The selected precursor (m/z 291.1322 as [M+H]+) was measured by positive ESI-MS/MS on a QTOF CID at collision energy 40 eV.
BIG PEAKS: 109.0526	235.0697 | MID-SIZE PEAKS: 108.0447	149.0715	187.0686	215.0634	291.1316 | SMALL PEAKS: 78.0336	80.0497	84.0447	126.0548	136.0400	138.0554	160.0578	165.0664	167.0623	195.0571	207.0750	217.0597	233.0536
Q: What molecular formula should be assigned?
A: C13H17F3N2O2
Q: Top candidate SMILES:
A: CC(C)CN(CC(F)(F)F)C(=O)c1ccn(C)c(=O)c1
